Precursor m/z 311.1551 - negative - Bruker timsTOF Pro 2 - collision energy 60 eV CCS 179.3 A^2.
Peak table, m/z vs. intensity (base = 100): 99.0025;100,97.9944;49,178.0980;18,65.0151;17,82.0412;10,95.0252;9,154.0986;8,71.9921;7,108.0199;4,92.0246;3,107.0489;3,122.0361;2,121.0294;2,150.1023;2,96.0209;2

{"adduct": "[M-H]-", "formula": "C14H24N4O2S", "precursor_ion": "C14H23N4O2S-", "rdbe": "5", "smiles": "c1(NC(=O)C(CC(C)C)NC(=O)C(C)N(C)C)nccs1"}
